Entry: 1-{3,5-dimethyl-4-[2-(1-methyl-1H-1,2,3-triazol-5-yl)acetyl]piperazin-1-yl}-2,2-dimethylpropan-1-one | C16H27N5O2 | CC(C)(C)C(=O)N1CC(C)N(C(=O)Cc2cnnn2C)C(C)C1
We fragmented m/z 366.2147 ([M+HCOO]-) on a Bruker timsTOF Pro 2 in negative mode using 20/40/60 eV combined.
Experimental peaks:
dominant: [320.2094 [C16H26N5O2-]]
intermediate: [122.0355 [C5H4N3O-] 197.1665 [C11H21N2O-]]
minor: [96.0562 [C4H6N3-]]
